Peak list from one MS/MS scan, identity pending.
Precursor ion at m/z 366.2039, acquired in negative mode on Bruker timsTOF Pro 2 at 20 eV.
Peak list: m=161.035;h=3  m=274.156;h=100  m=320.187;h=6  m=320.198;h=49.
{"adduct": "[M+HCOO]-", "formula": "C17H27N3O3", "groups": "amide, alcohol, pyrazole", "smiles": "C1CCCn2ncc(C(=O)NCC3(O)CC(OCC)C3(C)C)c21", "name": "N-[(3-ethoxy-1-hydroxy-2,2-dimethylcyclobutyl)methyl]-4H,5H,6H,7H-pyrazolo[1,5-a]pyridine-3-carboxamide"}
